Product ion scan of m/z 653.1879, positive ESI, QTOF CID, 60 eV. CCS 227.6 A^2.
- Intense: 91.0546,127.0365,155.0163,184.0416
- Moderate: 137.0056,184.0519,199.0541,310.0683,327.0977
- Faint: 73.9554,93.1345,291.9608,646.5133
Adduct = [2M+H]+
Formula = C15H16F2N2O2S
Fragments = 137.0056 C7H5OS+, 91.0546 C7H7+
Diagnostic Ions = 91.0546 = benzyl/tropylium
Smiles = CNS(=O)(=O)c1cccc(CNCc2c(F)cccc2F)c1
Name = 3-({[(2,6-difluorophenyl)methyl]amino}methyl)-N-methylbenzene-1-sulfonamide
